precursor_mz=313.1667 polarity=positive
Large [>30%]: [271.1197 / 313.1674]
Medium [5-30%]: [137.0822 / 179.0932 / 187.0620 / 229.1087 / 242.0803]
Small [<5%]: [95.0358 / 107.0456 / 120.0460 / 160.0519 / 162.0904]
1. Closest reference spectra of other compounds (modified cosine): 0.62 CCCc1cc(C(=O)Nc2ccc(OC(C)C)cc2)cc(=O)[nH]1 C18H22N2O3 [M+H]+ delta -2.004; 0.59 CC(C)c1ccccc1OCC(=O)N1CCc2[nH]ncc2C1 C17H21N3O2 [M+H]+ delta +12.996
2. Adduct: [M+H]+
3. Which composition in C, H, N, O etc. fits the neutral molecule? C17H20N4O2
4. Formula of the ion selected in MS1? C17H21N4O2+
5. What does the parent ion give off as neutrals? C3H6 (propene) to 271.1197
6. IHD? 10
7. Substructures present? benzene ring; pyrimidine
8. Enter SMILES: CCCc1cc(Oc2ccc(OC(C)C)cc2)n2ncnc2n1
9. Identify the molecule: 7-[4-(propan-2-yloxy)phenoxy]-5-propyl-[1,2,4]triazolo[1,5-a]pyrimidine
10. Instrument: Bruker timsTOF Pro 2
11. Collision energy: 20/40/60 eV combined
12. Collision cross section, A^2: 183.6
